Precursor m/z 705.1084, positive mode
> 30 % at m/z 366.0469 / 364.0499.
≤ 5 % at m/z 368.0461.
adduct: [2M+Na]+
formula: C14H16ClN3O3S
rdbe: 8
instrument: Bruker timsTOF Pro 2
collision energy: 20/40/60 eV combined
ccs: 239.7
